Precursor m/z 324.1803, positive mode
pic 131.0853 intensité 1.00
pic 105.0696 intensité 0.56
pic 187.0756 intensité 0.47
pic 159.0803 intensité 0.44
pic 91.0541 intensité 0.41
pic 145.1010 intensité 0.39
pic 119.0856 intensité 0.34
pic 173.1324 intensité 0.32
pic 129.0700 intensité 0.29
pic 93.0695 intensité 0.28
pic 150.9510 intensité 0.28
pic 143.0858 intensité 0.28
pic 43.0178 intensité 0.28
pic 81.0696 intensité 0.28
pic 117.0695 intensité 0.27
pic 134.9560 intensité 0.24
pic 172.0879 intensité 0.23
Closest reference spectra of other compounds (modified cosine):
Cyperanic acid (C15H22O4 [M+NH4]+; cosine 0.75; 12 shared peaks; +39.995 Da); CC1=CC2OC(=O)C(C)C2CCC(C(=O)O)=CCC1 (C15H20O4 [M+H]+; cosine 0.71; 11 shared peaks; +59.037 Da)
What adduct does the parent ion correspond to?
[M+NH4]+
Which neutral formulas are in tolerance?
C11H15FN10 (-0.1 ppm), C17H22O5 (-0.8 ppm), C13H18F4N4 (-0.9 ppm), C12H23ClN4O3 (+2.0 ppm), C11H23N4O4P (+2.6 ppm); 15 CHNOPSFCl formulas within 5 ppm
Q: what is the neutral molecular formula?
C17H22O5
Assign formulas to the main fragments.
187.0756 C12H11O2+, 131.0853 C10H11+, 105.0696 C8H9+
Compound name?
(9a-hydroxy-3,8a-dimethyl-5-methylidene-2-oxo-4,4a,6,7,8,9-hexahydrobenzo[f][1]benzofuran-8-yl) acetate
Structure, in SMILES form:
C=C1CCC(OC(C)=O)C2(C)CC3(O)OC(=O)C(C)=C3CC12
Name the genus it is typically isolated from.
Smyrnium
Instrument:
Orbitrap ID-X
Which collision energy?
NCE 60
